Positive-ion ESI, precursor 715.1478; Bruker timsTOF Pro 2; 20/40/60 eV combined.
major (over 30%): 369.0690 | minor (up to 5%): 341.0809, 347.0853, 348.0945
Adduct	[2M+Na]+
Formula	C14H16F2N2O4S
Fragments	369.0690 C14H16F2N2NaO4S+
Rdbe	7
